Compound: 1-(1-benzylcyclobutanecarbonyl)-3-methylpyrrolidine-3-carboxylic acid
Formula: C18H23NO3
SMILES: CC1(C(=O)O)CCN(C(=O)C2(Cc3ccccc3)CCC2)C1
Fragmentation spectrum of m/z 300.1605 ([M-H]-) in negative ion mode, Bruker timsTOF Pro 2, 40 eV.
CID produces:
117.0702	263	C9H9-
143.0476	54
143.0850	42	C11H11-
156.0577	43	C11H8O-
160.0767	93	C10H10NO-
169.0662	77	C12H9O-
171.0809	999	C12H11O-
186.0903	25	C12H12NO-
188.1076	33	C12H14NO-
228.1394	208	C15H18NO-
256.1709	137	C17H22NO-
CCS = 186.9
